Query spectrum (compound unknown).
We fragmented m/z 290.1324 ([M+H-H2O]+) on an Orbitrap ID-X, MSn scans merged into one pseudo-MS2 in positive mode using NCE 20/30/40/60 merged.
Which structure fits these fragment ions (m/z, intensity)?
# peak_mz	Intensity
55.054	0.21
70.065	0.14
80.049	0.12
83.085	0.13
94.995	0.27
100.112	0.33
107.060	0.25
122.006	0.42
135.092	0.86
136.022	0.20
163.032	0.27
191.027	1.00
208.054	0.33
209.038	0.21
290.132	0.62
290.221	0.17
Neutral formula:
C15H21N3O2S
Report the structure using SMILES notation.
Cc1nc(-c2c[nH]c(C(=O)NC(C)(C)C(C)(C)O)c2)cs1
